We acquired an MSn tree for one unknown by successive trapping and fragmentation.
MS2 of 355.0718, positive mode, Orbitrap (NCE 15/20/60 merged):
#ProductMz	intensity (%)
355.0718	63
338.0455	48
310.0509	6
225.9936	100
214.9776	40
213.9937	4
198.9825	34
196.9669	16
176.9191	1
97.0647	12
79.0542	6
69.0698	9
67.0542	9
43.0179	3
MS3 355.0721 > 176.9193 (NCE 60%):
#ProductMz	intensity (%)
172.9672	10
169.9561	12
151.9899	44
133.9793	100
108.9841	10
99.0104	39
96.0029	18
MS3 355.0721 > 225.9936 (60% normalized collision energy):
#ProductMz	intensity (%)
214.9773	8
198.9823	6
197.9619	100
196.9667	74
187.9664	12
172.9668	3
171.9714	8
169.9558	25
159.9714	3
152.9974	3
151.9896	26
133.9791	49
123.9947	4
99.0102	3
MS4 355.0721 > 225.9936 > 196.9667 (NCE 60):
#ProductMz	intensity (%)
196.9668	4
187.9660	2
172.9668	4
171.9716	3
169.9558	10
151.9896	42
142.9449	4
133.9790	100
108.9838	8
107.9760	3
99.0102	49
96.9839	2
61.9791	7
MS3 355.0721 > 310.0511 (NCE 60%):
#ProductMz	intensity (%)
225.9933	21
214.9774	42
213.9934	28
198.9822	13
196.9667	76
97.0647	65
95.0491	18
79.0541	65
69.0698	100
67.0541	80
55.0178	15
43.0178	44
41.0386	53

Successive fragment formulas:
C15H17Cl2N4O2+ -(C6H11NO2)-> C9H6Cl2N3+ -(CH3N)-> C8H3Cl2N2+
C15H17Cl2N4O2+ -(CH3NO)-> C14H14Cl2N3O+
Adduct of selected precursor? [M+H]+. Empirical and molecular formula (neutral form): C15H16Cl2N4O2. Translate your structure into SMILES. NC(=O)C1(CNc2cnc3cc(Cl)c(Cl)cc3n2)CCOCC1.
